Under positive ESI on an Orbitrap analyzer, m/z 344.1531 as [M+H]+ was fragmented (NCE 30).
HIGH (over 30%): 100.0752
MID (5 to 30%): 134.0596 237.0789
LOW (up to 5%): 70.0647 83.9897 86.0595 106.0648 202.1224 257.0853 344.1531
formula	C17H21N5OS
smiles	n1nc2sc(C(CC)c3ccccc3)nn2c1CN1CCOCC1
name	3-(morpholin-4-ylmethyl)-6-(1-phenylpropyl)[1,2,4]triazolo[3,4-b][1,3,4]thiadiazole
